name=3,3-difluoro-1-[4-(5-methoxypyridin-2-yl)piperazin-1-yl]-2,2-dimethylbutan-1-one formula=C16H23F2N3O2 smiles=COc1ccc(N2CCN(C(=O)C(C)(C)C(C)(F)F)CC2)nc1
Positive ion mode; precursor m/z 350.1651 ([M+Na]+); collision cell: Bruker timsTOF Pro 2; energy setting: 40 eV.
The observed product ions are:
strong (>30%): 142.0891 177.1019 [C10H13N2O+] 220.1012 220.1079 [C11H14N3O2+] 220.1157
medium (5-30%): 87.0597 [C5H8F+] 114.0886 [C6H12NO+] 121.1031 125.0729 151.0879 178.0946 178.1014 194.0492 205.0841 211.0289 308.1812
